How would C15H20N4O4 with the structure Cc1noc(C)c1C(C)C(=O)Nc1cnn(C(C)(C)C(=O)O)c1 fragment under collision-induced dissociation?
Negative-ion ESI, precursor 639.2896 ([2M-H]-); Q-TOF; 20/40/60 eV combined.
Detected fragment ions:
+++ (above 30% of base peak)	275.151 [C14H19N4O2-],319.142 [C15H19N4O4-]
+ (below 5%)	124.076 [C7H10NO-],233.104 [C11H13N4O2-],248.140
